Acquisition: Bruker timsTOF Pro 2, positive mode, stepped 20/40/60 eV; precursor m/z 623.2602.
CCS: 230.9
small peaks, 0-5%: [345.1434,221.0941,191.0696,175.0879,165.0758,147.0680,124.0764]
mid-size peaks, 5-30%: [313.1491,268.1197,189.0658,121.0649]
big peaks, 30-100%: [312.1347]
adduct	[2M+H]+
formula	C17H17N3O3
fragments	312.1347 C17H18N3O3+; 189.0658 C10H9N2O2+; 121.0649 C8H9O+
smiles	COc1cccc(Cc2noc(-c3noc4c3CCCC4)n2)c1
